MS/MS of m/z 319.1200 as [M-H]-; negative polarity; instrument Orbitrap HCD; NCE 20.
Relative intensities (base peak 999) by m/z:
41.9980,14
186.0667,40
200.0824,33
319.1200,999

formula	C18H16N4O2
fragments	200.0824 C11H10N3O-; 186.0667 C10H8N3O-
smiles	Cc1ccc(NC(=O)c2[nH]cnc2C(=O)Nc2ccccc2)cc1
